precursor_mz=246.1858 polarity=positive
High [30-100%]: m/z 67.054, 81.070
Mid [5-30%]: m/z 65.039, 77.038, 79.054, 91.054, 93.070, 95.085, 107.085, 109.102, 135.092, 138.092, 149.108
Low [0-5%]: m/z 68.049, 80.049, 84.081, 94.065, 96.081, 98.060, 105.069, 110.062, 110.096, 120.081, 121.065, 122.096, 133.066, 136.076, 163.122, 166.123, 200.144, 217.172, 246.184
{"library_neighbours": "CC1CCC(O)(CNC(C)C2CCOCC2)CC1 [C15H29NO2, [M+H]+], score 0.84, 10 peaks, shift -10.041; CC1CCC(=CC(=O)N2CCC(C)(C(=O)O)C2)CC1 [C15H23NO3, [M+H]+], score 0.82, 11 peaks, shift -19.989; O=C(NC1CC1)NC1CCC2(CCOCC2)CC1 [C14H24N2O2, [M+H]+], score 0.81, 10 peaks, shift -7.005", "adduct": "[M+H-NH3]+", "formula": "C16H26N2O", "smiles": "NC1(C(=O)NC2CC3CCCCC32)CC2(CCC2)C1", "instrument": "Bruker timsTOF Pro 2", "collision_energy": "40 eV", "ccs": "162.6"}
